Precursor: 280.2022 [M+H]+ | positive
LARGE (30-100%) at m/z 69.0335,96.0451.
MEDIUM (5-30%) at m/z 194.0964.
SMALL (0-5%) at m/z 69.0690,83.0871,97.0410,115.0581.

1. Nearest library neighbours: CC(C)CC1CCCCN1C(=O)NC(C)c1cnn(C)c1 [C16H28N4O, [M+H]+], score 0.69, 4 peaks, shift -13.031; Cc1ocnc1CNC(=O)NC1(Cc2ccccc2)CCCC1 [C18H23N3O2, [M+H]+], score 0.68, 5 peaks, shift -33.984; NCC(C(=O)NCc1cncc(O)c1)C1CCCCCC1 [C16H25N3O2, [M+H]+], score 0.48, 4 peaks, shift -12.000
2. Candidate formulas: C15H25N3O2 (+0.9 ppm), C12H26FN3O3 (-3.2 ppm), C13H24F3N3 (+9.6 ppm); 8 CHNOPSFCl formulas within 10 ppm
3. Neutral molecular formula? C15H25N3O2
4. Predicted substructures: urea
5. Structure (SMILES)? C(NC(=O)NC1CCCCC1C(C)C)c1ncoc1C
6. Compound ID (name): 3-[(5-methyl-1,3-oxazol-4-yl)methyl]-1-[2-(propan-2-yl)cyclohexyl]urea
7. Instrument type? Bruker timsTOF Pro 2
8. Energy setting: 60 eV
9. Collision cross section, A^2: 169.8
